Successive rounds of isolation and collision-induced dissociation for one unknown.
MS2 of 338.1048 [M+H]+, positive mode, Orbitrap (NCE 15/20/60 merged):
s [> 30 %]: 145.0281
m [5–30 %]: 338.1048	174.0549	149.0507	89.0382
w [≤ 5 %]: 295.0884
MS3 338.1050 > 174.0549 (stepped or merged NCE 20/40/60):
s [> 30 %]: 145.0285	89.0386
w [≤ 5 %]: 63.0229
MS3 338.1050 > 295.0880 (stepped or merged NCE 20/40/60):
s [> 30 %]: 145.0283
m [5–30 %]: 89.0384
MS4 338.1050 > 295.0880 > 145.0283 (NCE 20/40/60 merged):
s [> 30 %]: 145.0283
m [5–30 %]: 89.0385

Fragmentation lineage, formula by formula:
C17H13FN5O2+ -(C7H5FN4)-> C10H8NO2+
Question: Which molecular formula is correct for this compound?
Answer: C17H12FN5O2
Question: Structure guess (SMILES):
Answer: c1ccc2cc(C(=O)NCc3nnnn3-c3ccc(F)cc3)oc2c1
